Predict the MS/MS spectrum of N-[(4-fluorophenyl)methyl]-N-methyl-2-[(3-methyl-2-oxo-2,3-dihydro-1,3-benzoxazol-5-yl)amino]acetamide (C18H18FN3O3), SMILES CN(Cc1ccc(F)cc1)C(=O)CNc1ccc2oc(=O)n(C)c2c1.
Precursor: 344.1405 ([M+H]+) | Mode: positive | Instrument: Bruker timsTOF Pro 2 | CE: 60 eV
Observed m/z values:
**MINOR [≤ 5 %]** 106.0659
**MODERATE [5–30 %]** 83.0305, 92.0508, 148.0399
**MAJOR [> 30 %]** 109.0460, 120.0456, 149.0487, 177.0669
